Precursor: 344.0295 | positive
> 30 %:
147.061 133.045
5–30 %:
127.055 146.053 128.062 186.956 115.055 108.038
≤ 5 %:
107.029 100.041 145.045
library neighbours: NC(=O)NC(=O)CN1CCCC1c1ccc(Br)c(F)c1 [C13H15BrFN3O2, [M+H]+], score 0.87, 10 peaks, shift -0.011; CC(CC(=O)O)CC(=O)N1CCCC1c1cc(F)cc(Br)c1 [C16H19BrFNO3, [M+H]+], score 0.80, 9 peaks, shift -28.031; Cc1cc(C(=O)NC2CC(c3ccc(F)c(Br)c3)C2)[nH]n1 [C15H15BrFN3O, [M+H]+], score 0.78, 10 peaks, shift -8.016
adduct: [M+H]+
formula: C14H15BrFNO3
fragments: 186.956 C7H5BrF+; 147.061 C10H8F+; 146.053 C10H7F+; 133.045 C9H6F+; 128.062 C10H8+; 115.055 C9H7+; 108.038 C7H5F+
rdbe: 7
name: 4-[2-(3-bromo-5-fluorophenyl)pyrrolidin-1-yl]-4-oxobutanoic acid
smiles: O=C(O)CCC(=O)N1CCCC1c1cc(F)cc(Br)c1
instrument: Bruker timsTOF Pro 2
collision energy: 60 eV
ccs: 169.4
